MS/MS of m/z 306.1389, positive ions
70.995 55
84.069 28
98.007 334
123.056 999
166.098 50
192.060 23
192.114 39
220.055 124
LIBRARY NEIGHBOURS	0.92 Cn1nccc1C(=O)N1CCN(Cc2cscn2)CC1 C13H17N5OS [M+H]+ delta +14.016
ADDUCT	[M+H]+
FORMULA	C14H19N5OS
SMILES	Cc1cc(C(=O)N2CCN(Cc3cscn3)CC2)n(C)n1
INSTRUMENT	Bruker timsTOF Pro 2
COLLISION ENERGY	40 eV
CCS	177.2
